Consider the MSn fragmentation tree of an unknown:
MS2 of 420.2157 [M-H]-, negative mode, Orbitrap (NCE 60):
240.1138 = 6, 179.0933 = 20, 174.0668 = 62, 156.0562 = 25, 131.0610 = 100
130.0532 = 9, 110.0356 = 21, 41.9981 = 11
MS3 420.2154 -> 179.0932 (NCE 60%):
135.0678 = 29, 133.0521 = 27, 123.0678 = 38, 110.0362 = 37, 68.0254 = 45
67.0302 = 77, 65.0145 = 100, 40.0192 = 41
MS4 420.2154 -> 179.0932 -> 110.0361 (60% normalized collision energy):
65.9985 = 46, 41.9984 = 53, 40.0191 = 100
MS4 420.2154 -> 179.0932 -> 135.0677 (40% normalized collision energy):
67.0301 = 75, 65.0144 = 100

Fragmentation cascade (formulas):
C22H26N7O2- -(C14H15N3O)-> C8H11N4O- -(C2H4O)-> C6H7N4-
FORMULA	C22H27N7O2
SMILES	Cc1nc2c(C(=O)NC3CCCN(c4cc(N5CCOCC5)ncn4)C3)cccc2[nH]1
